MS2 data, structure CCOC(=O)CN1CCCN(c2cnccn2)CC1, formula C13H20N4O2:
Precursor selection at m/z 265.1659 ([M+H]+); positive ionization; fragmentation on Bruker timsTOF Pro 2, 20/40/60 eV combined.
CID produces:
major, >30%	108.056 [C5H6N3+] 136.087 [C7H10N3+] 144.102 [C7H14NO2+] 265.166 [C13H21N4O2+]
moderate, 5-30%	79.029 [C4H3N2+] 81.044 [C4H5N2+] 116.071 [C5H10NO2+] 122.072 [C6H8N3+] 134.072 [C7H8N3+] 142.087 [C7H12NO2+] 148.087 [C8H10N3+] 191.130 [C10H15N4+]
minor, <5%	70.065 [C4H8N+] 88.076 [C4H10NO+] 95.061 [C5H7N2+] 124.088 [C6H10N3+]
CCS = 158.7
